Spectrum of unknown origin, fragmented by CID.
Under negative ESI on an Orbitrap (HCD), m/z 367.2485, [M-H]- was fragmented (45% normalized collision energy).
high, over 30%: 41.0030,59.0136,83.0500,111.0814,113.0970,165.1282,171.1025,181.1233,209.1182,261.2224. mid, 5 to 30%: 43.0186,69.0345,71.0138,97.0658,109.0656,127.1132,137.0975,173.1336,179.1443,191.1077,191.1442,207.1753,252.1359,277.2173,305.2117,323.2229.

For [M-H]- the neutral molecule weighs 367.2485 + 1.0073 = 368.2558.
Neutral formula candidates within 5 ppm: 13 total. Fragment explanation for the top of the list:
C19H38F2O2S -0.8 ppm, 64%
C21H36O5 -1.4 ppm, 100%
C15H37N4O4P +1.5 ppm, 66%
C14H33FN6O4 +2.8 ppm, 67%
Selected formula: C21H36O5 (error -1.4 ppm, RDBE 4).
Explained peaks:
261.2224 C18H29O-, loss of C3H6O4
209.1182 C12H17O3-, loss of C9H18O2
181.1233 C11H17O2-, loss of C10H18O3
171.1025 C9H15O3-, loss of C12H20O2
165.1282 C11H17O-, loss of C10H18O4
111.0814 C7H11O-, loss of C14H24O4
83.0500 C5H7O-, loss of C16H28O4
59.0136 C2H3O2-, loss of C19H32O3; acetate or sugar cross-ring ion
41.0030 C2HO-, loss of C19H34O4
Portions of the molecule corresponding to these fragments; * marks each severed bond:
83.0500 *C=CC(C)(O)C*
59.0136 *CC(=O)O
Everything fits Carboprost, C21H36O5, SMILES OC1CC(O)C(CC=CCCCC(=O)O)C1C=CC(C)(O)CCCCC.
